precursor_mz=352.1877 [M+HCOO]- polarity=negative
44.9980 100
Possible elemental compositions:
C16H25N3O3 (-0.3 ppm), C14H27F2N3S (+0.4 ppm), C11H26ClN7O (+2.5 ppm), C9H25N9OS (-2.5 ppm), C9H22FN9O2 (+4.7 ppm); 7 CHNOPSFCl formulas within 5 ppm
Which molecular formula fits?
C16H25N3O3
Formula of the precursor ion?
C17H26N3O5-
Predicted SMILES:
CCc1nc(CNC(=O)NC2CCOC23CCCCC3)co1
MS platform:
Orbitrap ID-X
Energy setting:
NCE 20%
